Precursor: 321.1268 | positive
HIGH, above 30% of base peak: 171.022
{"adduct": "[M+H]+", "candidate_formulas": "C16H20N2O3S (+0.2 ppm), C11H23F2O6P (-1.6 ppm), C17H13FN6 (+3.0 ppm), C14H25O4PS (-5.0 ppm); 29 CHNOPSFCl formulas within 5 ppm", "formula": "C16H20N2O3S", "name": "5-(3-methyl-4-propoxybenzyl)-2-(methylsulfanyl)-4,6-pyrimidinediol", "smiles": "CCCOc1ccc(Cc2c(O)nc(SC)[nH]c2=O)cc1C", "instrument": "Orbitrap ID-X", "collision_energy": "NCE 20%"}
